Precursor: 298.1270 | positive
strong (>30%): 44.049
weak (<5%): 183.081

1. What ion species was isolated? [M+H]+
2. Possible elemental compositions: C8H20N5O5P (-1.6 ppm), C9H20ClN5O4 (-2.2 ppm), C10H21ClFN5S (+2.4 ppm), C12H18F3NO4 (+3.1 ppm), C18H19NOS (+3.3 ppm); 11 CHNOPSFCl formulas within 5 ppm
3. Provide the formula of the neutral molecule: C18H19NOS
4. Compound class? Benzenoids > Naphthalenes
5. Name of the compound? duloxetine
6. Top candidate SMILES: CNCCC(Oc1cccc2ccccc12)c1cccs1
7. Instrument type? Orbitrap ID-X
8. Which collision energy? 20% (normalized)
